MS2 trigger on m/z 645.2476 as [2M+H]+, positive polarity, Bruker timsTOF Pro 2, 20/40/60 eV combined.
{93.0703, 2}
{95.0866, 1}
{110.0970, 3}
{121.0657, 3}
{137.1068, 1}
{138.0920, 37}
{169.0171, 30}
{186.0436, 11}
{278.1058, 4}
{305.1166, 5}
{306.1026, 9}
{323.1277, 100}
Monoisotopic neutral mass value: 322.1197
Formula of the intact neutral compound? C15H19ClN4O2
Annotated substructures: amide, lactam, pyrazole, aryl chloride
Structure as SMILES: O=C1CCC(NC(=O)c2[nH]nc(C3CC3)c2Cl)C(C2CC2)N1
